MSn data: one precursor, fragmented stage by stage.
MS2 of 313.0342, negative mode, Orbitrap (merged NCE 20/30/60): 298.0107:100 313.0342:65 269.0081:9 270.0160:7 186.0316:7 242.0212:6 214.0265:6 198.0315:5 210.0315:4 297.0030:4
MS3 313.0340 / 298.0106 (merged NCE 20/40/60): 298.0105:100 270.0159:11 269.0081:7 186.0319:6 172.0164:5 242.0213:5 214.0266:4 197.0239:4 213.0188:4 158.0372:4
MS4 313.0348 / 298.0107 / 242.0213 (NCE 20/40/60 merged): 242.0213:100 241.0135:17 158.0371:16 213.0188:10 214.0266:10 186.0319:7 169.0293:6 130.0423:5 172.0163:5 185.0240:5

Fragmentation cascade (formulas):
C16H9O7-, minus CH3 gives C15H6O7-, minus C2O2 gives C13H6O5-
1. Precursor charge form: [M-H]-
2. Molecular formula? C16H10O7
3. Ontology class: Coumestans
4. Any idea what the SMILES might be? COc1cc(O)c2c(c1)oc(=O)c1c3cc(O)c(O)cc3oc21
5. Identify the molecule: Wedelolactone
